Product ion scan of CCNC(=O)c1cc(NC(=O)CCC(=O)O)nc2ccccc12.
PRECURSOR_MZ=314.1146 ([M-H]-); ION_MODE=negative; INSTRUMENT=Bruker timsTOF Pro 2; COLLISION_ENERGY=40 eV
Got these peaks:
strong (>30%): 214.0984 143.0613
medium (5-30%): 99.0090
